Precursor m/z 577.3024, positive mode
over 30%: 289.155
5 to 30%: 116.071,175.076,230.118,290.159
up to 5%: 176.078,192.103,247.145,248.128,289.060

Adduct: [2M+H]+
Formula: C16H20N2O3
Fragments: 289.155 C16H21N2O3+; 247.145 C14H19N2O2+; 230.118 C14H16NO2+; 175.076 C11H11O2+
Smiles: CC(=O)N1CC(NC(=O)c2ccc3c(c2)CC(C)(C)O3)C1
Instrument: Bruker timsTOF Pro 2
Collision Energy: 40 eV
Ccs: 242.1
